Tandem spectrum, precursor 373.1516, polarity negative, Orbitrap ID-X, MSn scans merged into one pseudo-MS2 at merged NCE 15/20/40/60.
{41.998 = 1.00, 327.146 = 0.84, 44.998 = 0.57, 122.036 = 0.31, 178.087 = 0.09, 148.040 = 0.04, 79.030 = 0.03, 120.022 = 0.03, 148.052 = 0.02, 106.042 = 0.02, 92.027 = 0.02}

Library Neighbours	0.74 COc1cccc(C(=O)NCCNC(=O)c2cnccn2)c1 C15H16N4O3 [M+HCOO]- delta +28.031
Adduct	[M+HCOO]-
Formula	C17H20N4O3
Groups	amide; benzene ring
Name	N-{2-[(4-isopropoxybenzoyl)amino]ethyl}-2-pyrazinecarboxamide
Smiles	CC(C)Oc1ccc(C(=O)NCCNC(=O)c2cnccn2)cc1
